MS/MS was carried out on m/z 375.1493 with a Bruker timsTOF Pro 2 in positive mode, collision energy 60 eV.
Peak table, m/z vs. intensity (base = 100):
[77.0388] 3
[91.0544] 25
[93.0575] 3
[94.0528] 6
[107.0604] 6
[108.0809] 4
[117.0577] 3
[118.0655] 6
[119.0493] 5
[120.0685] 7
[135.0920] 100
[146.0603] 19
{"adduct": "[M+H]+", "formula": "C18H22N4O3S", "groups": "methoxy, nitrile, sulfonamide, benzene ring, imidazole", "smiles": "COc1ccc(CN(Cc2cn3c(n2)CCCC3)S(C)(=O)=O)cc1C#N"}
